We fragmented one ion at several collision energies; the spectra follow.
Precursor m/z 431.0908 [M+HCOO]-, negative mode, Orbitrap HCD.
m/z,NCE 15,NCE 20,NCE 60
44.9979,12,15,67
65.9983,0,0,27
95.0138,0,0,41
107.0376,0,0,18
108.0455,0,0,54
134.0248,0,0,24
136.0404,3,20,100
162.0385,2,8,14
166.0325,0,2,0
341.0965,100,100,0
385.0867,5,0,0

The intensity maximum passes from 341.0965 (C18H17N2O3S-) at low energy to 136.0404 (C7H6NO2-) at high energy.
Question: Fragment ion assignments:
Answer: 341.0965 C18H17N2O3S-; 162.0385 C9H8NS-; 136.0404 C7H6NO2-; 134.0248 C7H4NO2-; 108.0455 C6H6NO-; 107.0376 C6H5NO-; 65.9983 C3NO-; 44.9979 CHO2-
Question: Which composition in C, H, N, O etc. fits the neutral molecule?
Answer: C19H18N2O5S
Question: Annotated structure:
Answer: O=C1OC(CNC(=O)c2ccccc2SC)CN1c1ccc2c(c1)OCO2
